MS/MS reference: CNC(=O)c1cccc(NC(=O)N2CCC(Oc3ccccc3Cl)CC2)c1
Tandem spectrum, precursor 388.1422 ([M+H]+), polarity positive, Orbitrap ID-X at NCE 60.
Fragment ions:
strong (>30%): 56.0493 [C3H6N+] 84.0805 [C5H10N+] 146.0236 [C8H4NO2+]
medium (5-30%): 42.0337 [C2H4N+] 55.0540 [C4H7+] 58.0285 [C2H4NO+] 67.0539 [C5H7+] 82.0648 [C5H8N+] 90.0336 [C6H4N+] 110.0598 [C6H8NO+] 136.0393 177.0661 [C9H9N2O2+] 189.0661 [C10H9N2O2+]
weak (<5%): 120.0443 [C7H6NO+] 139.0057 141.0101 [C7H6ClO+]
